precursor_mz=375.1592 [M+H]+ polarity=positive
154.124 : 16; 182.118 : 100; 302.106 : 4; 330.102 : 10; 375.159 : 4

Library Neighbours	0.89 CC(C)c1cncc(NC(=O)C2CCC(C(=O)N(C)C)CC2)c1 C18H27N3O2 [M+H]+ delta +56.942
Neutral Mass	374.1510
Formula	C19H23ClN4O2
Fragments	330.102 C17H17ClN3O2+, 182.118 C10H16NO2+, 154.124 C9H16NO+
Name	N4-[4-chloro-2-(1H-pyrazol-1-yl)phenyl]-N1,N1-dimethylcyclohexane-1,4-dicarboxamide
Smiles	CN(C)C(=O)C1CCC(C(=O)Nc2ccc(Cl)cc2-n2cccn2)CC1
Instrument	Bruker timsTOF Pro 2
Collision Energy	20 eV
Ccs	195.6
